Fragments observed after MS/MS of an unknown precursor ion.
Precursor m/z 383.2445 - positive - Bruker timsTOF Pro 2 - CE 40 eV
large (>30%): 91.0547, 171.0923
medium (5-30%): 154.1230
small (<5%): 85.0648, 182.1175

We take [M+H]+, so the intact neutral weighs 383.2445 - 1.0073 = 382.2372 Da.
10 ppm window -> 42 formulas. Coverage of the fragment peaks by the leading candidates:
C15H30N10S -0.9 ppm, 100%
C22H30N4O2 +0.9 ppm, 100%
C19H31FN4O3 -2.1 ppm, 100%
Fragment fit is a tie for C22H30N4O2 and C15H30N10S. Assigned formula C22H30N4O2 (+0.9 ppm, RDBE 10).
Interpreting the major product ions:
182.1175 C10H16NO2+, loss of C12H15N3
171.0923 C11H11N2+, loss of C11H20N2O2
154.1230 C9H16NO+, loss of C13H15N3O
91.0547 C7H7+, loss of C15H24N4O2; benzyl/tropylium
Possible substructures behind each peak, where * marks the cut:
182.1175 *C(=O)C1CCCN1C(=O)C(C)(C)C
171.0923 *Cc1cnn(Cc2ccccc2)c1
154.1230 *C1CCCN1C(=O)C(C)(C)C
91.0547 *Cc1ccccc1
Confirmed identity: N-[(1-benzyl-1H-pyrazol-4-yl)methyl]-1-(2,2-dimethylpropanoyl)-N-methylpyrrolidine-2-carboxamide, C22H30N4O2, CN(Cc1cnn(Cc2ccccc2)c1)C(=O)C1CCCN1C(=O)C(C)(C)C
